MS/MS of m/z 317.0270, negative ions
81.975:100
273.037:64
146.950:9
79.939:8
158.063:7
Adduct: [M-H]-
Formula: C11H14N2O5S2
Neutral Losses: CO2 (carbon dioxide) to 273.037
Smiles: CC12COCC1CN(S(=O)(=O)c1csnc1C(=O)O)C2
Instrument: Bruker timsTOF Pro 2
Collision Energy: 40 eV
Ccs: 241.1
